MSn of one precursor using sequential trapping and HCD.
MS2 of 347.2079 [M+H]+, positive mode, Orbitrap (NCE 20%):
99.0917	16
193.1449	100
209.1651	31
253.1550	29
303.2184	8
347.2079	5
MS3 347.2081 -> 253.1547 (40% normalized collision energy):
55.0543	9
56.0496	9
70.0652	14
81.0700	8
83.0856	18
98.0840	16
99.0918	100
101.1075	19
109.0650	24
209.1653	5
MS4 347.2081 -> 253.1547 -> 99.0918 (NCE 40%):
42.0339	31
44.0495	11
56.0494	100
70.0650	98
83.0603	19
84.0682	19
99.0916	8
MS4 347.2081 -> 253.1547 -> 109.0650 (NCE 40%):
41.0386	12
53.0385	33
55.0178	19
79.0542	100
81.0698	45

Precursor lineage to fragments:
C18H27N4O3+ -(C5H6N2)-> C13H21N2O3+ -(C8H10O3)-> C5H11N2+
C18H27N4O3+ -(C5H6N2)-> C13H21N2O3+ -(C6H12N2O2)-> C7H9O+
MolecularFormula: C18H26N4O3. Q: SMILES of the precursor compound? OC(=O)C(C(=O)N1CCN(CCc2cnccn2)CC1)C1CCCC1.
